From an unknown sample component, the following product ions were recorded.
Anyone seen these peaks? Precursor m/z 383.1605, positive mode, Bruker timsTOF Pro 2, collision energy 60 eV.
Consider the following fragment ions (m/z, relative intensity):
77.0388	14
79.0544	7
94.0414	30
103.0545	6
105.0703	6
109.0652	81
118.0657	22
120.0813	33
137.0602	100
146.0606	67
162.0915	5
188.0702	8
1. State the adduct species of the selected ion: [M+H]+
2. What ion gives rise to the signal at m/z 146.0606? C9H8NO+
3. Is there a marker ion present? 77.0388 = phenyl
4. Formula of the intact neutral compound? C21H22N2O5
5. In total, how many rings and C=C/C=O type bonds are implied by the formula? 12
6. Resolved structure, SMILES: COc1ccc(C(CC(=O)O)NC(=O)c2ccc3c(c2)CCN3C(C)=O)cc1
7. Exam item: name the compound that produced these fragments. 3-[(1-acetyl-2,3-dihydro-1H-indol-5-yl)formamido]-3-(4-methoxyphenyl)propanoic acid
